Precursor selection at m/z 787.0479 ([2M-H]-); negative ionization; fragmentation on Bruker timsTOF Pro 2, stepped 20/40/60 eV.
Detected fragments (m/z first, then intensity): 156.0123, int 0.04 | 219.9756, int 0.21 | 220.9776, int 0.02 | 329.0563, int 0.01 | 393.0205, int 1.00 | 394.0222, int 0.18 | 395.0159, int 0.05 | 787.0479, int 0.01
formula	C14H13F3N2O4S2
precursor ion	C28H25F6N4O8S4-
fragments	156.0123 C6H6NO2S-
smiles	NS(=O)(=O)c1cccc(S(=O)(=O)NCc2ccc(C(F)(F)F)cc2)c1
